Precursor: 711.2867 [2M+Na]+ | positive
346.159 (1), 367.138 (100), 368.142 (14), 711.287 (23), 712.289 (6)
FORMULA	C17H20N4O4
RDBE	10
INSTRUMENT	Bruker timsTOF Pro 2
COLLISION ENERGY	20 eV
CCS	249.9
